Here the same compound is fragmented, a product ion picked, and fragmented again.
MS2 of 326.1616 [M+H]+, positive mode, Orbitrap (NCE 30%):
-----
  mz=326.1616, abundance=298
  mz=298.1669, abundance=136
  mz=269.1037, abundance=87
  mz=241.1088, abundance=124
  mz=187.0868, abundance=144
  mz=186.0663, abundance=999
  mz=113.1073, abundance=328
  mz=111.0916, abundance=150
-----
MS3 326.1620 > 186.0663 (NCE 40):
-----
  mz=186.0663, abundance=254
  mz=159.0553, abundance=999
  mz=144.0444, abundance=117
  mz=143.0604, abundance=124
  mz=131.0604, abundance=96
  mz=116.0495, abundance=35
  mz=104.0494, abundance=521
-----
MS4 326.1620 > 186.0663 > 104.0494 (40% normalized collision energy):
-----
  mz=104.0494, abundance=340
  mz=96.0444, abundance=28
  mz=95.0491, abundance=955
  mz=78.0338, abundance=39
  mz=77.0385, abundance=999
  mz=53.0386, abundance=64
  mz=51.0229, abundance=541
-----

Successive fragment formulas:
C17H20N5O2+ -(C7H12N2O)-> C10H8N3O+ -(C3H2N2O)-> C7H6N+
{"formula": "C17H19N5O2", "smiles": "Cc1ccc(-n2cnnc2)c(C(=O)N2CCN(C3CC3)C(=O)C2)c1", "name": "1-cyclopropyl-4-[5-methyl-2-(4H-1,2,4-triazol-4-yl)benzoyl]piperazin-2-one"}
